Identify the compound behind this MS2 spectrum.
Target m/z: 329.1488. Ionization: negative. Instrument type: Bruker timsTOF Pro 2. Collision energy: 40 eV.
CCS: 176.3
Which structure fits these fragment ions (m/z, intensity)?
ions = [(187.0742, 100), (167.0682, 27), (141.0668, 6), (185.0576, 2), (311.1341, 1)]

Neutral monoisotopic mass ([M-H]-): 329.1488 + 1.0073 = 330.1561 Da
Note: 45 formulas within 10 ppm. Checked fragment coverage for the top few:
C16H21F3N2O2 +1.7 ppm, 100%
C14H18N8O2 +2.4 ppm, 100%
C13H22N4O6 +6.5 ppm, 100%
Fragment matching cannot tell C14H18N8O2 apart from C16H21F3N2O2; the correct formula is C16H21F3N2O2 (+1.7 ppm, RDBE 6).
Major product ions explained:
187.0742 C10H10F3-, loss of C6H10N2O2
167.0682 C10H9F2-, loss of C6H11FN2O2
141.0668 C6H9N2O2-, loss of C10H11F3
Here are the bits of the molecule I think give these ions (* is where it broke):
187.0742 *C(C)(C)c1cccc(C(F)(F)F)c1
141.0668 *C(=O)NCC(C)(C)C(N)=O
The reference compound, CC(C)(CNC(=O)C(C)(C)c1cccc(C(F)(F)F)c1)C(N)=O, has the formula C16H21F3N2O2.
A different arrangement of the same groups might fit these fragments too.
